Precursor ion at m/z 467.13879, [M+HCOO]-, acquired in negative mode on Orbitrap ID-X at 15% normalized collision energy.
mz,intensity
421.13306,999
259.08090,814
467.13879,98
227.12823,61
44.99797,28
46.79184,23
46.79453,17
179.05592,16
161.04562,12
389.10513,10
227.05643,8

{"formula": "C17H26O12", "np_class": "Terpenoids > Monoterpenoids > Iridoids monoterpenoids", "smiles": "COC(=O)C1=COC(OC2OC(CO)C(O)C(O)C2O)C2C1C(O)C(O)C2(C)O", "name": "Lamalbid", "reported_from": "Lamium album, Lamium amplexicaule, Phlomoides tuberosa, Lamium purpureum and others"}
